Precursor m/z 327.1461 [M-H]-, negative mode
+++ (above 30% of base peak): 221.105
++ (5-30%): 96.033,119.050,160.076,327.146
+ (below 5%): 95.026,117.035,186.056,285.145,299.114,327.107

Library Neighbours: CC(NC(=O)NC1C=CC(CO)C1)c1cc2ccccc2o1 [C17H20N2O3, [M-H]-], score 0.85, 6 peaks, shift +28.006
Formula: C17H20N4O3
Precursor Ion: C17H19N4O3-
Smiles: COc1nn(C)cc1CNC(=O)NC(C)c1cc2ccccc2o1
Instrument: Bruker timsTOF Pro 2
Collision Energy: stepped 20/40/60 eV
Ccs: 177.4
